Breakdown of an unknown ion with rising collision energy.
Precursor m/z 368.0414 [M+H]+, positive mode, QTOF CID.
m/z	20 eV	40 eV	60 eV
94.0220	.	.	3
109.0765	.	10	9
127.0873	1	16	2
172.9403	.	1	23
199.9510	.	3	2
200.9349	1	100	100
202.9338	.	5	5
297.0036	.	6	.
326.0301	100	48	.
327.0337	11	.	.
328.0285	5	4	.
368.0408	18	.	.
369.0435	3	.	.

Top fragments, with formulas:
326.0301 C13H14BrFN3O+, 172.9403 C6H3BrF+, 109.0765 C6H9N2+
Determine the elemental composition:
C15H15BrFN3O2
Which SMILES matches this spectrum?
CC(=O)N1CCCC(c2noc(-c3ccc(Br)cc3F)n2)C1
